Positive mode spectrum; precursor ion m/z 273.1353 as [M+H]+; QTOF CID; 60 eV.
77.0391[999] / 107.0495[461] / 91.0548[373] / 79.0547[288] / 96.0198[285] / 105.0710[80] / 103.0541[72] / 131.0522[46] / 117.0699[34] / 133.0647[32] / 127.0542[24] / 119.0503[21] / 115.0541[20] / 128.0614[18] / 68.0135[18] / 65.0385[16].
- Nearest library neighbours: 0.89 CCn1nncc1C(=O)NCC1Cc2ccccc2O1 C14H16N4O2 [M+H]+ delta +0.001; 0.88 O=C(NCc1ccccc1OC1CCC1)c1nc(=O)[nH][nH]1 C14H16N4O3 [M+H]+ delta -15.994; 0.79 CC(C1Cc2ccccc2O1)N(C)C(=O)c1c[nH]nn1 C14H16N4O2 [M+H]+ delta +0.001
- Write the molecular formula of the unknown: C14H16N4O2
- Fragment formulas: 107.0495 C7H7O+, 96.0198 C3H2N3O+, 91.0548 C7H7+, 79.0547 C6H7+, 77.0391 C6H5+
- Substructure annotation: amide; benzene ring
- Translate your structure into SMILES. O=C(NCc1ccccc1OCC1CC1)c1c[nH]nn1
